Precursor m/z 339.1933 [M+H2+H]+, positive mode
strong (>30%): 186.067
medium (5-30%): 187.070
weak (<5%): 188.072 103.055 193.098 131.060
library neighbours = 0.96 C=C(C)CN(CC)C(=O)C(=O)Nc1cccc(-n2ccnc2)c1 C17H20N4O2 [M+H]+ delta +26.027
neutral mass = 336.1699
formula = C18H20N6O
fragments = 186.067 C10H8N3O+
name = 1-[2-(3-methylphenyl)-2H-1,2,3-triazole-4-carbonyl]-3-(1H-pyrazol-1-yl)piperidine
smiles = Cc1cccc(-n2ncc(C(=O)N3CCCC(n4cccn4)C3)n2)c1
instrument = Bruker timsTOF Pro 2
collision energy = 40 eV
ccs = 188.1
